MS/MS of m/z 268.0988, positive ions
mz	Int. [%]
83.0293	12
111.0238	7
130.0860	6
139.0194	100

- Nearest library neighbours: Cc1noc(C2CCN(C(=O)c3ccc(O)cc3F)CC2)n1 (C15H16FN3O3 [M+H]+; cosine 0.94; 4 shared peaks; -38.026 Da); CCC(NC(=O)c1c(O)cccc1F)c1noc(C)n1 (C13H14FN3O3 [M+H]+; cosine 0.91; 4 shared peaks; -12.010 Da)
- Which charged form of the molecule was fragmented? [M+H]+
- Predicted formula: C13H14FNO4
- Predicted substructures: ester, amide, phenol, methoxy, benzene ring, aryl fluoride
- Proposed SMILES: COC(=O)CN(C(=O)c1ccc(O)cc1F)C1CC1
- Which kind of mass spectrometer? Bruker timsTOF Pro 2
- CE: 40 eV
- Collision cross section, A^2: 221.2
